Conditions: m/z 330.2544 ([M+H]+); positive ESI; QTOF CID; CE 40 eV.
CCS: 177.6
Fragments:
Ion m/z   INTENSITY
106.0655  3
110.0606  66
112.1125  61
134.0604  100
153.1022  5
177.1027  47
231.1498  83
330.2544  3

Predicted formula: C20H31N3O
Annotated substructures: amide; tertiary amine; benzene ring; piperidine
Give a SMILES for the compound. NC(=O)c1cccc(CN2CCCC(CN3CCCCCC3)C2)c1
